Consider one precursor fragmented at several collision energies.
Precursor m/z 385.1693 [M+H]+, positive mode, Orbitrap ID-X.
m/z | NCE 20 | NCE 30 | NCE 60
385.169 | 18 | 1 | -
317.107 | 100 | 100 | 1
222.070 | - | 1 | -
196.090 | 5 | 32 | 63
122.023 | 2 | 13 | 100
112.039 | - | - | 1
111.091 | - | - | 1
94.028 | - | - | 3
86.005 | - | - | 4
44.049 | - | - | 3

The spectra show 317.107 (C15H17N4O2S+) as the strongest signal at low energy, with 122.023 (C6H4NO2+) taking its place at high energy.
- MS2 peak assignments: 317.107 C15H17N4O2S+; 196.090 C9H14N3S+; 122.023 C6H4NO2+
- Top-ranked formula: C20H24N4O2S
- Structure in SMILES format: c1cc(OC2CCCC2)ncc1C(=O)N1CC2CN(c3nccs3)CC2C1
